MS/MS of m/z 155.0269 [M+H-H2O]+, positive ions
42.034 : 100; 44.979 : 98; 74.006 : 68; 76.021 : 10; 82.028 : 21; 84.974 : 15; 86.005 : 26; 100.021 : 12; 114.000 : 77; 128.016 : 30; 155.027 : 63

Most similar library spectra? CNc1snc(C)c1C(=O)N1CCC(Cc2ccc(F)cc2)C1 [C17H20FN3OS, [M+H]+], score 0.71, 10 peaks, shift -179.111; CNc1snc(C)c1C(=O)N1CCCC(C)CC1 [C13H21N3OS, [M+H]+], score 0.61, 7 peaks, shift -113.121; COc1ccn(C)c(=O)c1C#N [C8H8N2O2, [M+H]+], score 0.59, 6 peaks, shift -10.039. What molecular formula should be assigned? C6H8N2O2S. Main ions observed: 128.016 C5H6NOS+; 114.000 C4H4NOS+; 100.021 C4H6NS+; 86.005 C3H4NS+. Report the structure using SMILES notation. CNc1snc(C)c1C(=O)O. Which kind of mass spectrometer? Orbitrap ID-X. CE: 30% (normalized).
